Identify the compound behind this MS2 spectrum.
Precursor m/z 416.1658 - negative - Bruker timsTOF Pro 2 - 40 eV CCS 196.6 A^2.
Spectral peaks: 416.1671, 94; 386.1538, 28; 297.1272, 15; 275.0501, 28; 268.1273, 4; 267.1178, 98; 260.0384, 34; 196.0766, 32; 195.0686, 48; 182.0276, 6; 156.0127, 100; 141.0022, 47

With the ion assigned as [M-H]-, the free molecule has mass 416.1658 + 1.0073 = 417.1731.
10 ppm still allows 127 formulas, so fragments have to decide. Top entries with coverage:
C20H25FN5O2P +0.2 ppm, 86%
C19H21F2N7O2 +1.4 ppm, 92%
C21H27N3O4S +2.0 ppm, 99%
C11H28FN9O3S2 -2.3 ppm, 86%
In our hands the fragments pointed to C21H27N3O4S: +2.0 ppm, RDBE 10.
Consistent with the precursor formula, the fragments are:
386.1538 C20H24N3O3S-, loss of formaldehyde (CH2O)
297.1272 C14H21N2O3S-, loss of C7H5NO
260.0384 C13H10NO3S-, loss of C8H16N2O
196.0766 C13H10NO-, loss of C8H16N2O3S
182.0276 C8H8NO2S-, loss of C13H18N2O2
156.0127 C6H6NO2S-, loss of C15H20N2O2
141.0022 C6H5O2S-, loss of C15H21N3O2
Match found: C21H27N3O4S / CCC(CO)N1CCN(S(=O)(=O)c2cccc(C(=O)Nc3ccccc3)c2)CC1
